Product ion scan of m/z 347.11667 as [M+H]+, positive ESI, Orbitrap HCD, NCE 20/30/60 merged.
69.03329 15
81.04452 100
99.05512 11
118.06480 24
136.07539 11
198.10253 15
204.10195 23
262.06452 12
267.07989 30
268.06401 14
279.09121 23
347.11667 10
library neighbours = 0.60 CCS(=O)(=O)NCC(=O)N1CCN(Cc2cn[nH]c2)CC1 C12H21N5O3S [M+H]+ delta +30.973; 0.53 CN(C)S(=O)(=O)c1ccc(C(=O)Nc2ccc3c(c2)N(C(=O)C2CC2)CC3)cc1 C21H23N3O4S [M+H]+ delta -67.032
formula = C16H18N4O3S
fragments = 279.09121 C12H15N4O2S+, 267.07989 C12H15N2O3S+, 262.06452 C12H12N3O2S+, 118.06480 C8H8N+, 81.04452 C4H5N2+, 69.03329 C4H5O+
smiles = c12ccc(S(=O)(=O)NCc3ccn[nH]3)cc1N(C(=O)C1CC1)CC2
